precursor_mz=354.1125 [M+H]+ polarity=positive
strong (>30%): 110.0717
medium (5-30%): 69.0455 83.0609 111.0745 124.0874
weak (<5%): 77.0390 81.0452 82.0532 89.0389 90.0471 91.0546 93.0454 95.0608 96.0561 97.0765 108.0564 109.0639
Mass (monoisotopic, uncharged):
353.1045
Formulas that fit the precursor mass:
C23H15NO3 (+0.1 ppm), C15H19N3O5S (+1.9 ppm), C12H17F6NO4 (-2.7 ppm), C10H17ClF5N5O (+3.0 ppm), C12H15N7O6 (-8.9 ppm); 93 CHNOPSFCl formulas within 10 ppm
Deduce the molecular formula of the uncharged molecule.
C15H19N3O5S
Can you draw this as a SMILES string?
CCN(c1cnn(C)c1)S(=O)(=O)c1cc(CC(=O)O)ccc1OC
Instrument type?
Bruker timsTOF Pro 2
Collision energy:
60 eV
Collision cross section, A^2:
175.3
